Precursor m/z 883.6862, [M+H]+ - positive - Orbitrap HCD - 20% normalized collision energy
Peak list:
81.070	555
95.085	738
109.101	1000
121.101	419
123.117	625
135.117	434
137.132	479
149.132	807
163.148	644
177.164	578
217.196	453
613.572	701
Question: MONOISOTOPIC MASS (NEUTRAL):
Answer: 882.6796
Question: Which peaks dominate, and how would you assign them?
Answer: 217.196 C16H25+; 177.164 C13H21+; 149.132 C11H17+; 137.132 C10H17+; 135.117 C10H15+; 123.117 C9H15+; 109.101 C8H13+; 81.070 C6H9+
Question: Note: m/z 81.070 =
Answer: C6H9+
Question: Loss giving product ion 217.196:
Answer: C35H70O11
Question: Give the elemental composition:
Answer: C51H94O11
Question: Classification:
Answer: Prenol lipids / Polyterpenoids
Question: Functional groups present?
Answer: alcohol; glycoside; prenyl
Question: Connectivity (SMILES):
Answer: CC(C)=CCCC(C)(O)CCCC(C)(O)CCCC(C)(O)CCCC(C)(O)CCCC(C)(O)CCCC(C)=CCCC(C)=CCCC(C)=CCOC1OC(CO)C(O)C(O)C1O
